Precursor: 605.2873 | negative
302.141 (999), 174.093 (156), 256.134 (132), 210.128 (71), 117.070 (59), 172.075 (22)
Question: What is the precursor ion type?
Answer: [2M-H]-
Question: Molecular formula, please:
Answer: C17H21NO4
Question: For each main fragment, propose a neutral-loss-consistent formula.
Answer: 302.141 C17H20NO4-; 256.134 C16H18NO2-; 174.093 C11H12NO-
Question: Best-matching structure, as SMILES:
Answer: C1CCc2cc(C(=O)N(CC(=O)O)C3CCOCC3)ccc21
Question: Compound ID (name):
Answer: 2-[1-(2,3-dihydro-1H-inden-5-yl)-N-(oxan-4-yl)formamido]acetic acid
Question: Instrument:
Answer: Bruker timsTOF Pro 2
Question: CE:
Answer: 20/40/60 eV combined
Question: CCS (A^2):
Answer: 248.0
